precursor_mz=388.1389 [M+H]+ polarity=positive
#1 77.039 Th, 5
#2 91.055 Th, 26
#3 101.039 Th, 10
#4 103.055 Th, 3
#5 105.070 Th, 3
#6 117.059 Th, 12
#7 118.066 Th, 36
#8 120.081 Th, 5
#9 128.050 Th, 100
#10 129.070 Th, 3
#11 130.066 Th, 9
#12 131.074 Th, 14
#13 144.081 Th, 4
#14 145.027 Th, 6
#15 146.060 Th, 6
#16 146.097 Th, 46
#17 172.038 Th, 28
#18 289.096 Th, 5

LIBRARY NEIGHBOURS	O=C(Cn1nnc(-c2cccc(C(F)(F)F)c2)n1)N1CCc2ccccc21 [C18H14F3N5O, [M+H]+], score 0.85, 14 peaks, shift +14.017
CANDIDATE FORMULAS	C17H21F3N3O2P (-1.9 ppm), C19H16F3N5O (+2.4 ppm), C15H24F3NO5S (-2.9 ppm), C19H19F2N5S (-3.4 ppm), C16H20F3N5OS (-6.3 ppm); 114 CHNOPSFCl formulas within 10 ppm
FORMULA	C19H16F3N5O
DIAGNOSTIC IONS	77.039 = phenyl
SMILES	CC(C(=O)N1CCc2ccccc21)n1nnc(-c2cccc(C(F)(F)F)c2)n1
INSTRUMENT	Bruker timsTOF Pro 2
COLLISION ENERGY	60 eV
CCS	194.5
